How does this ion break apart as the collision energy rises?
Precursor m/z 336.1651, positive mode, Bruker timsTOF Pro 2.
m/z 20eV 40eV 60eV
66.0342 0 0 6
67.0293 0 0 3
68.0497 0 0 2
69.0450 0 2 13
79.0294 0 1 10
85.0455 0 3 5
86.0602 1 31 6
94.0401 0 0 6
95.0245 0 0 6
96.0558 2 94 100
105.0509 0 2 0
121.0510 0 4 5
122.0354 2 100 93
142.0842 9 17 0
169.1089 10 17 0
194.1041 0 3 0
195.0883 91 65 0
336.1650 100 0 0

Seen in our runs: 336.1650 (C13H21F3N5O2+) tops the low-energy scan, 96.0558 (C4H6N3+) tops the high-energy scan.
- Adduct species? [M+H]+
- Which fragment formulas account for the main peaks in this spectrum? 195.0883 C8H11N4O2+, 169.1089 C7H13N4O+, 142.0842 C5H11F3N+, 122.0354 C5H4N3O+, 96.0558 C4H6N3+, 86.0602 C4H8NO+, 69.0450 C3H5N2+
- What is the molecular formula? C13H20F3N5O2
- What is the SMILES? CCC(C)(NC(=O)Nc1ccn(CC(=O)N(C)C)n1)C(F)(F)F
